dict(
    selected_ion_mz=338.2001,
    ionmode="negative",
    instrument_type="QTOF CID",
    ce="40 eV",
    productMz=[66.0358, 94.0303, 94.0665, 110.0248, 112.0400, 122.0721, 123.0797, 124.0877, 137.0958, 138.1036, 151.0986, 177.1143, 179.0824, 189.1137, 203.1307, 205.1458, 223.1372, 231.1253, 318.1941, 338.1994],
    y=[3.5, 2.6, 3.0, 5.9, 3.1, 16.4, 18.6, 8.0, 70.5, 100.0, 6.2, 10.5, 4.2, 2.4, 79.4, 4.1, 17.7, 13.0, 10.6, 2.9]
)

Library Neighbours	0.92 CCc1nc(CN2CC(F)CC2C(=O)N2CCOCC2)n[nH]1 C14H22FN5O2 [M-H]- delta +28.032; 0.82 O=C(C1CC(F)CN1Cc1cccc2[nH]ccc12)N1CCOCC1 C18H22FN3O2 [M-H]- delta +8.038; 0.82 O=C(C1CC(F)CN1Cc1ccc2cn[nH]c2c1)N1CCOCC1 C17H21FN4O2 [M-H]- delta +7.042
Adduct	[M-H]-
Formula	C16H26FN5O2
Precursor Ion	C16H25FN5O2-
Fragments	231.1253 C12H15N4O-, 223.1372 C11H16FN4-, 203.1307 C11H15N4-, 138.1036 C7H12N3-, 122.0721 C6H8N3-
Smiles	CC(C)(C)c1nc(CN2CC(F)CC2C(=O)N2CCOCC2)n[nH]1
